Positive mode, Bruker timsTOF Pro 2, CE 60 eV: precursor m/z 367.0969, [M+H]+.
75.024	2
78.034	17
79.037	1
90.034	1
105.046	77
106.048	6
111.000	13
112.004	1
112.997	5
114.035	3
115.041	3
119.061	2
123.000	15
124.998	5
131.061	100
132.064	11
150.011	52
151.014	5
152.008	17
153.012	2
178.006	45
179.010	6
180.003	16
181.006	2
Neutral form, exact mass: 366.0884. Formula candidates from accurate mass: C19H15ClN4O2 (+3.5 ppm), C11H19ClN6O4S (+5.2 ppm), C11H18F4N2O5S (+6.5 ppm), C10H23FN2O7S2 (-9.4 ppm); 145 CHNOPSFCl formulas within 10 ppm. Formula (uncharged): C19H15ClN4O2. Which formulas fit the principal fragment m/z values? 178.006 C9H5ClNO+; 150.011 C8H5ClN+; 131.061 C8H7N2+; 114.035 C8H4N+; 111.000 C6H4Cl+. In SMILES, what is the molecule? c1(-c2noc(C)c2C(=O)NCc2cn3ccccc3n2)ccccc1Cl. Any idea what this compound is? 3-(2-chlorophenyl)-N-({imidazo[1,2-a]pyridin-2-yl}methyl)-5-methyl-1,2-oxazole-4-carboxamide.
